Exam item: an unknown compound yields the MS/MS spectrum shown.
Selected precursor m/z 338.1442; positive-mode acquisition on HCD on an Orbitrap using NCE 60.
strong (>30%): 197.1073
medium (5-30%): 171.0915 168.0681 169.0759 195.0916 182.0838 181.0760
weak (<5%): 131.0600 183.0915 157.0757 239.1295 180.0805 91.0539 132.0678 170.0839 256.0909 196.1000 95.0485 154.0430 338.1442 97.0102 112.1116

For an [M+H]+ ion, the uncharged species has mass 338.1442 - 1.0073 = 337.1369 Da.
The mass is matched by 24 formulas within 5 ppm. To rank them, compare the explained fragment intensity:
C15H20FN5OS -1.0 ppm, 100%
C18H19N5S +2.4 ppm, 97%
C16H21FN3O2P +4.1 ppm, 97%
Equal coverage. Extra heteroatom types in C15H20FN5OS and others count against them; C18H19N5S stands (+2.4 ppm, RDBE 12).
Fragment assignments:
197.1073 C13H13N2+, loss of C5H7N3S
195.0916 C13H11N2+, loss of C5H9N3S
183.0915 C12H11N2+, loss of C6H9N3S
182.0838 C12H10N2+, loss of C6H10N3S
181.0760 C12H9N2+, loss of C6H11N3S
171.0915 C11H11N2+, loss of C7H9N3S
169.0759 C11H9N2+, loss of C7H11N3S
168.0681 C11H8N2+, loss of C7H12N3S
131.0600 C8H7N2+, loss of C10H13N3S
Q: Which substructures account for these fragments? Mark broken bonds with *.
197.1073 *CCC(CC*)c1ccc2cccnc2n1
195.0916 *CCC(CC*)c1ccc2cccnc2n1
131.0600 *c1ccc2cccnc2n1
Pretty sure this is c1cnc2nc(C3CCN(c4nnc(C5CC5)s4)CC3)ccc2c1 - formula checks out as C18H19N5S.
